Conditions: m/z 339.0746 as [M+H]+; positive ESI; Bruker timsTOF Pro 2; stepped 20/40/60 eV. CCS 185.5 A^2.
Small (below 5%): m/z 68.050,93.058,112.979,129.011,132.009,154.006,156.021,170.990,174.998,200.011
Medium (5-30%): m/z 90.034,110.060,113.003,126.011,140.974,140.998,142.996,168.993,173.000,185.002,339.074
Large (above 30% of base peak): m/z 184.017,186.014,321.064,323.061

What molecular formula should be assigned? C15H15ClN2O5
Candidate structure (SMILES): COc1cc(NC(=O)Cc2c(C)noc2C)c(Cl)cc1C(=O)O
What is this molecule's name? 5-chloro-4-[2-(3,5-dimethyl-1,2-oxazol-4-yl)acetamido]-2-methoxybenzoic acid
